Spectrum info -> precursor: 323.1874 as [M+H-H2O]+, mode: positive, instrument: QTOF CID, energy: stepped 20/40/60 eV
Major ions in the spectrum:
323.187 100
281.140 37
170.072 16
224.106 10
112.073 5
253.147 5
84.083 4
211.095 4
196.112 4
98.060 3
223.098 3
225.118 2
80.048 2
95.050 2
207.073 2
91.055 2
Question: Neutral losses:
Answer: C3H6 (propene) to 281.140
Question: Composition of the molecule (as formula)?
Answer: C19H24N4O2
Question: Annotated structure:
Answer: CC(C)n1ncc(C(=O)NCC2CCCC(=O)N2)c1-c1ccccc1
Question: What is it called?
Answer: N-{[(2R)-6-oxopiperidin-2-yl]methyl}-5-phenyl-1-(propan-2-yl)-1H-pyrazole-4-carboxamide
